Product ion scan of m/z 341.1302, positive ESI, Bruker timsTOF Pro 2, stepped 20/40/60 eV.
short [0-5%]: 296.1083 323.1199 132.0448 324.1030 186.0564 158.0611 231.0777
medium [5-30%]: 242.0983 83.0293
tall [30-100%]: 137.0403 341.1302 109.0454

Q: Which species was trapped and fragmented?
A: [M+H]+
Q: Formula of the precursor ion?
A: C19H18FN2O3+
Q: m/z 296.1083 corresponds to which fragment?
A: C18H15FNO2+
Q: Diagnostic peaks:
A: 109.0454 = fluorobenzyl
Q: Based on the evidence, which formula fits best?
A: C19H17FN2O3
Q: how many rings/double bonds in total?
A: 12
Q: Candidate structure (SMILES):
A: Cc1ccc(F)cc1C(=O)Nc1ccc(CC2CC(=O)NC2=O)cc1
